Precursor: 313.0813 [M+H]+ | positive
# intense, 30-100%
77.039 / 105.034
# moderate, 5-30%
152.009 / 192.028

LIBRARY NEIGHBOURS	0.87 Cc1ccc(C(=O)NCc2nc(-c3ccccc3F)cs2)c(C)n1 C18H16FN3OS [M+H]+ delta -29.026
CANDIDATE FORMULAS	C17H13FN2OS (+2.4 ppm), C17H8N6O (-6.2 ppm), C12H8N8O3 (+6.7 ppm), C14H9FN6O2 (-9.9 ppm); 71 CHNOPSFCl formulas within 10 ppm
FORMULA	C17H13FN2OS
PRECURSOR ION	C17H14FN2OS+
DIAGNOSTIC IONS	105.034 = benzoyl; 77.039 = phenyl
GROUPS	amide; benzene ring; thiazole; aryl fluoride
SMILES	O=C(NCc1nc(-c2ccccc2F)cs1)c1ccccc1
INSTRUMENT	Bruker timsTOF Pro 2
COLLISION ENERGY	40 eV
CCS	170.2
